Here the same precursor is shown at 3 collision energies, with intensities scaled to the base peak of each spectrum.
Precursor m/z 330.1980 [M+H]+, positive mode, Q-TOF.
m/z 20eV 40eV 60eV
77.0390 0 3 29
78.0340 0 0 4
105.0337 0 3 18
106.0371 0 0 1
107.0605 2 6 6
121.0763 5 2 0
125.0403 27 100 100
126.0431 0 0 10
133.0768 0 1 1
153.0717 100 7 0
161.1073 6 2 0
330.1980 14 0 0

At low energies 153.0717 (C9H10FO+) dominates the spectrum; 125.0403 (C7H6FO+) does so at high energies.
FORMULA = C19H24FN3O
SMILES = CCOc1ccc(CNC2CCN(c3ccccn3)CC2)cc1F
